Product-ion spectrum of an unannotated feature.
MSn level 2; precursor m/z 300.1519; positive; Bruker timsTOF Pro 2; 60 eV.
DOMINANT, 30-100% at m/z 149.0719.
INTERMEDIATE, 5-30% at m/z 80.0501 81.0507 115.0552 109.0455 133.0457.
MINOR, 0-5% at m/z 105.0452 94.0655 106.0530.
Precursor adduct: [M+H]+
Molecular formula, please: C17H18FN3O
Write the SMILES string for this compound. Cn1nc(C(=O)NC2CC2c2cccc(F)c2)cc1C1CC1
